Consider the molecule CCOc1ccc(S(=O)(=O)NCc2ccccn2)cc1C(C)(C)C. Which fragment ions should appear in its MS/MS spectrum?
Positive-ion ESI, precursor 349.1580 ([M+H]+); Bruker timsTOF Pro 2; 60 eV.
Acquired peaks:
182.0398/58 [C9H10O2S+]
154.0086/30 [C7H6O2S+]
134.0725/47
133.0651/78
121.0651/62 [C8H9O+]
120.0928/17 [C9H12+]
119.0858/17 [C9H11+]
117.0700/17 [C9H9+]
107.0606/38 [C6H7N2+]
105.0700/92 [C8H9+]
103.0543/24 [C8H7+]
92.0495/100 [C6H6N+]
91.0543/66 [C7H7+]
80.0494/17 [C5H6N+]
79.0541/19
77.0386/40 [C6H5+]
